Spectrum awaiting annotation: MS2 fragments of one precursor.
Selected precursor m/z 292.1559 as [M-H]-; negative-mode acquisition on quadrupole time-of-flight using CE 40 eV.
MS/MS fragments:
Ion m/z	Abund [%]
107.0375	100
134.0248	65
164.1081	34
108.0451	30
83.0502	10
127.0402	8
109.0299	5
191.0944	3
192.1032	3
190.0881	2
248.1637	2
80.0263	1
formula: C16H23NO4
smiles: CC(CC)Oc1cccc(NC(=O)CC(C)(C)C(=O)O)c1
